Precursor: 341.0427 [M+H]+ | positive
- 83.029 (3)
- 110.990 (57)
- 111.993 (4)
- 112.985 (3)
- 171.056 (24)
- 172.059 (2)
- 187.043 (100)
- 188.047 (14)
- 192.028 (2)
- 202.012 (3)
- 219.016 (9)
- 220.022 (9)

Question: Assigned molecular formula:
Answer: C14H13FN2O3S2
Question: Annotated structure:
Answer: O=C(Nc1ccc(F)c(S(=O)(=O)NC2CC2)c1)c1ccsc1
Question: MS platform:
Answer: Bruker timsTOF Pro 2
Question: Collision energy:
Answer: 40 eV
Question: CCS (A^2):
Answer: 180.9
